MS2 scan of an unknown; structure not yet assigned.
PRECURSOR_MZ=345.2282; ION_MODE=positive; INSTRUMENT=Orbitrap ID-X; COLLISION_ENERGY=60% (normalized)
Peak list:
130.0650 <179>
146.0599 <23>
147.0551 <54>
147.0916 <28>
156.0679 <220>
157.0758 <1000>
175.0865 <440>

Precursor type [M+H]+; M(neutral) = 345.2282 - 1.0073 = 344.2209 Da.
Candidate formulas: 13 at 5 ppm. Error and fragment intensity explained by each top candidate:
C9H26F2N10O2 +0.3 ppm, 51%
C19H28N4O2 -0.9 ppm, 100%
C10H30FN8O2P -1.2 ppm, 23%
C14H29ClN8 +1.6 ppm, 23%
best_formula=C19H28N4O2 ppm_error=-0.9 rdbe=8
Fragment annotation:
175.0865 C10H11N2O+, loss of C9H18N2O
157.0758 C10H9N2+, loss of C9H20N2O2
156.0679 C10H8N2+, loss of C9H21N2O2
147.0551 C8H7N2O+, loss of C11H22N2O
130.0650 C9H8N+, loss of C10H21N3O2
Substructures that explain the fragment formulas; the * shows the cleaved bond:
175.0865 *C(=O)c1cccnc1N1CCCC1
So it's CC(C)C(=O)NC1CCCN(C(=O)c2cccnc2N2CCCC2)C1, which fits C19H28N4O2.
